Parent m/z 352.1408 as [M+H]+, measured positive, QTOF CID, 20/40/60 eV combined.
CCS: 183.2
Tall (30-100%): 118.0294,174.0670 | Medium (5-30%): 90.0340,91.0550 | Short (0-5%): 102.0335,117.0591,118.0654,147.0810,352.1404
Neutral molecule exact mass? 351.1331. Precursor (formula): C18H18N5O3+. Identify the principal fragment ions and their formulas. 174.0670 C9H8N3O+, 118.0654 C8H8N+, 118.0294 C7H4NO+, 91.0550 C7H7+, 90.0340 C6H4N+. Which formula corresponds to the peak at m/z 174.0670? C9H8N3O+. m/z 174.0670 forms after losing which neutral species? C9H10N2O2. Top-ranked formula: C18H17N5O3. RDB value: 13. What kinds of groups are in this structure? amide; benzene ring. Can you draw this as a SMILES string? CCn1nnc2cc(C(=O)N3CC(C(N)=O)Oc4ccccc43)ccc21.
